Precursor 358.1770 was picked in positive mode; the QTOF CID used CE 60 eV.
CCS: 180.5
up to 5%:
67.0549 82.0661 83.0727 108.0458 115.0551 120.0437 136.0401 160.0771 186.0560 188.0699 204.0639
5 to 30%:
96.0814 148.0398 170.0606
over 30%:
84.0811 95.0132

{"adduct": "[M+H]+", "neutral_mass": "357.1689", "precursor_ion": "C19H24N3O4+", "fragments": "170.0606 C11H8NO+, 148.0398 C8H6NO2+, 96.0814 C6H10N+, 95.0132 C5H3O2+, 84.0811 C5H10N+", "diagnostic_ions": "84.0811 = tetrahydropyridinium (piperidine type)", "formula": "C19H23N3O4", "rdbe": "10", "groups": "amide; secondary amine; benzene ring; piperidine; furan", "name": "N-(3-{[methyl(piperidin-4-yl)carbamoyl]methoxy}phenyl)furan-2-carboxamide", "smiles": "CN(C(=O)COc1cccc(NC(=O)c2ccco2)c1)C1CCNCC1"}
